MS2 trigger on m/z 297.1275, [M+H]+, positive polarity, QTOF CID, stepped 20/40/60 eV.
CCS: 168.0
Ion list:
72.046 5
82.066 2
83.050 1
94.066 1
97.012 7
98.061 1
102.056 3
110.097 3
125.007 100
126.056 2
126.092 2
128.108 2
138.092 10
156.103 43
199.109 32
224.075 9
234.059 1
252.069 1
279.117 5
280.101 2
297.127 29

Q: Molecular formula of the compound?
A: C14H20N2O3S
Q: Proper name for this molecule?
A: N,N-dimethyl-5-{[(5-methylthiophen-2-yl)formamido]methyl}oxolane-2-carboxamide
Q: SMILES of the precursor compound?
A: Cc1ccc(C(=O)NCC2CCC(C(=O)N(C)C)O2)s1
